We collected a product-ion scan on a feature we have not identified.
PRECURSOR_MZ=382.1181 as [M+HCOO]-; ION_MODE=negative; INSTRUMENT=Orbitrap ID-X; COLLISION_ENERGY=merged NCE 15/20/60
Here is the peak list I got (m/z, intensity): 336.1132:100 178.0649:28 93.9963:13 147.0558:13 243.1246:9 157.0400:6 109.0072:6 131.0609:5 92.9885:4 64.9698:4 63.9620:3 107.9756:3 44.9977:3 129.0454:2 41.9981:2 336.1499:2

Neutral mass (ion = [M+HCOO]-): 382.1181 - 44.9982 = 337.1199 Da.
For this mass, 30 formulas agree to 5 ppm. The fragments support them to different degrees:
C12H21F2N5S2 -2.2 ppm, 89%
C14H19N5O3S -2.9 ppm, 99%
C12H13F2N9O -3.6 ppm, 86%
Consensus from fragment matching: C14H19N5O3S (-2.9 ppm error, RDBE 8).
Peak-by-peak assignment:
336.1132 C14H18N5O3S-, loss of formic acid from the adduct (CH2O2)
243.1246 C13H15N4O-, loss of C2H5NO4S
178.0649 C5H12N3O2S-, loss of C10H8N2O3
131.0609 C8H7N2-, loss of C7H13N3O5S
109.0072 CH5N2O2S-, loss of C14H15N3O3
93.9963 CH4NO2S-, loss of C14H16N4O3
92.9885 CH3NO2S-, loss of C14H17N4O3
64.9698 HO2S-, loss of C15H19N5O3
63.9620 O2S-, loss of C15H20N5O3
Proposed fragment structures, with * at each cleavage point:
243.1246 *N1CCN(C(=O)Cc2c[nH]c3ncccc23)CC1
178.0649 *N1CCN(S(=O)(=O)NC)CC1
131.0609 *Cc1c[nH]c2ncccc12
109.0072 *N(*)S(=O)(=O)NC
The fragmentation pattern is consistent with CNS(=O)(=O)N1CCN(C(=O)Cc2c[nH]c3ncccc23)CC1, formula C14H19N5O3S.
